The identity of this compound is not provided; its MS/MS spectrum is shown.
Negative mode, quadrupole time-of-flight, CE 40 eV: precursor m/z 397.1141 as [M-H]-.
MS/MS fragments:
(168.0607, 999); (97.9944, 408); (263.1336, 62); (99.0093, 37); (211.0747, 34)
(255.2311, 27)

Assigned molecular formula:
C17H20F2N4O3S
Candidate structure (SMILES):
C(F)(F)Oc1cc(OC)ccc1CNC(=O)N1CCN(c2nccs2)CC1
